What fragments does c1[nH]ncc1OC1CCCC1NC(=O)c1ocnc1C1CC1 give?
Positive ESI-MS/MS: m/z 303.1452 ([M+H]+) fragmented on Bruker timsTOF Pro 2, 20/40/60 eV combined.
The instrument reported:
80.0500,0.189 [C5H6N+] 81.0338,0.059 [C5H5O+] 85.0399,0.027 [C3H5N2O+] 108.0451,0.396 [C6H6NO+] 109.0290,0.041 [C6H5O2+]
136.0401,1.000 [C7H6NO2+] 153.0666,0.157 [C7H9N2O2+] 191.1183,0.032 [C11H15N2O+] 219.1133,0.543 [C12H15N2O2+] 303.1456,0.205 [C15H19N4O3+]
CCS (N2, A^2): 173.3
